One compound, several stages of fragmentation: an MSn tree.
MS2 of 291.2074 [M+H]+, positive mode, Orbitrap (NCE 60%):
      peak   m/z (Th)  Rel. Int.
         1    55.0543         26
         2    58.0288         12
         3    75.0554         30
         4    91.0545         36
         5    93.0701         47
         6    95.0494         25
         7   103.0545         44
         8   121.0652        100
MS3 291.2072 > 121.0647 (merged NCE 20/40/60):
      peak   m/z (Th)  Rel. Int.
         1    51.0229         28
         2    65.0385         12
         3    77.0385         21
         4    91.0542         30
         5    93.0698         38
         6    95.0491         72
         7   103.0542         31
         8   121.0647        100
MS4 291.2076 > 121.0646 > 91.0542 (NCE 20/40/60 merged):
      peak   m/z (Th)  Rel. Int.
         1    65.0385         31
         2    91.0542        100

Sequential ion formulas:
C17H27N2O2+ -(C9H18N2O)-> C8H9O+ -(CH2O)-> C7H7+
{"formula": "C17H26N2O2", "smiles": "CC(c1cccc(O)c1)N(C)C(=O)NC1CCCCCC1"}
